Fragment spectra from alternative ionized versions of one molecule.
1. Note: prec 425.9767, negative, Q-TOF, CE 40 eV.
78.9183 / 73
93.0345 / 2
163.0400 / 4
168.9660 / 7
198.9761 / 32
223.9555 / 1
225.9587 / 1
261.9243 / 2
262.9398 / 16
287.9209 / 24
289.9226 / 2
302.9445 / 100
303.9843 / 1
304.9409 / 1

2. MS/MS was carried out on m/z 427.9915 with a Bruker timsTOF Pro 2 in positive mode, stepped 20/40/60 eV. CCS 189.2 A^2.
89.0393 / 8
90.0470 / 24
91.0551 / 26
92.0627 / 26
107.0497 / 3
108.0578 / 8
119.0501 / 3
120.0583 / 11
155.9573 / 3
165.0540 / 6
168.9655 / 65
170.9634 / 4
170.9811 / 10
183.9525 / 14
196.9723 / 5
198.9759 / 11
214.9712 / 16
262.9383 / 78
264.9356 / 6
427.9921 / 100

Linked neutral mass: 426.9840 from 425.9767 as [M-H]-, 426.9842 from 427.9915 as [M+H]+
Which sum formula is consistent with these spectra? C15H14BrN3O5S
Formula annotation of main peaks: from the [M-H]- precursor, 262.9398 C8H8BrO3S-, 198.9761 C8H8BrO-, 168.9660 C7H6Br-, 78.9183 Br-
Structure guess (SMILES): c1(C)cc(OC)c(S(=O)(=O)Nc2nnc(-c3ccoc3C)o2)cc1Br
Give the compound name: 5-bromo-2-methoxy-4-methyl-N-[5-(2-methylfuran-3-yl)-1,3,4-oxadiazol-2-yl]benzene-1-sulfonamide
